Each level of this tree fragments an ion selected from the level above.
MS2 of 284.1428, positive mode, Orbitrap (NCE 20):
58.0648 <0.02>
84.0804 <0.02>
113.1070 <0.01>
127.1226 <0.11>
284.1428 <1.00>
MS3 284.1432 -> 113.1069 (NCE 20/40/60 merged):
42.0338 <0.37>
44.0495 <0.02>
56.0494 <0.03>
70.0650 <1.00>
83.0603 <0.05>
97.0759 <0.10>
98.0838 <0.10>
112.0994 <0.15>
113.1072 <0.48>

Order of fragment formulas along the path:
C13H22N3O2S+ -(C7H9NO2S)-> C6H13N2+
Question: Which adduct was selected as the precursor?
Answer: [M+H]+
Question: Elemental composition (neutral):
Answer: C13H21N3O2S
Question: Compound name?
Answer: N-[(1,4-dimethylpiperazin-2-yl)methyl]benzenesulfonamide
Question: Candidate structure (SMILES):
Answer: CN1CCN(C)C(CNS(=O)(=O)c2ccccc2)C1
